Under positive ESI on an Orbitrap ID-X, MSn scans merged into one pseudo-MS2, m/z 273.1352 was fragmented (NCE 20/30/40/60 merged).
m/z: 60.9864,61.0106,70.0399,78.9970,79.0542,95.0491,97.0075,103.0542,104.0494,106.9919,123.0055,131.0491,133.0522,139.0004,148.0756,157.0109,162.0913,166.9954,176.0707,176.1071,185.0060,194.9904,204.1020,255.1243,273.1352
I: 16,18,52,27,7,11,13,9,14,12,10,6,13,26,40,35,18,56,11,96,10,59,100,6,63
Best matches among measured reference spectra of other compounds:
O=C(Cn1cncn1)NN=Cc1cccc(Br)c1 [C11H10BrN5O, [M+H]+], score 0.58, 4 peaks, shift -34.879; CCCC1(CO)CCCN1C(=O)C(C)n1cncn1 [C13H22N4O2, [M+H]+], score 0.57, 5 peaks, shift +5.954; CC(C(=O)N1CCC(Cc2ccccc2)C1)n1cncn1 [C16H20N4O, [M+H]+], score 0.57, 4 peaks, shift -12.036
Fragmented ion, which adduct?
[M+H]+
Formula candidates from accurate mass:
C8H22Cl2N6 (-1.4 ppm), C11H17FN4O3 (-2.0 ppm), C14H16N4O2 (+2.2 ppm), C10H21FO7 (+2.9 ppm), C13H21ClN2O2 (-4.5 ppm); 10 CHNOPSFCl formulas within 5 ppm
So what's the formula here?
C14H16N4O2
Determine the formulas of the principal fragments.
204.1020 C12H14NO2+, 176.1071 C11H14NO+, 176.0707 C10H10NO2+, 162.0913 C10H12NO+, 148.0756 C9H10NO+, 133.0522 C8H7NO+, 104.0494 C7H6N+, 70.0399 C2H4N3+
Number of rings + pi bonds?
9
Groups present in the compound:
amide; phenol; benzene ring
Tentative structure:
CC(C(=O)N1CCCc2cccc(O)c21)n1cncn1
